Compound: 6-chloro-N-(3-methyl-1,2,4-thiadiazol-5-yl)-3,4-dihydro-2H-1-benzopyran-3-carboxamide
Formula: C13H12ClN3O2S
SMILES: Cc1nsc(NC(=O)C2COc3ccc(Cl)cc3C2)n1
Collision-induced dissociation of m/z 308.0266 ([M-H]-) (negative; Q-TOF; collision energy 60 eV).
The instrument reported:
Tall (above 30% of base peak) | 153.0111 [C8H6ClO-]
Medium (5-30%) | 181.0055 [C9H6ClO2-],167.0269 [C9H8ClO-],71.9905,114.0125 [C3H4N3S-]
Short (below 5%) | 117.0345 [C8H5O-],131.0498 [C9H7O-]
CCS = 181.3
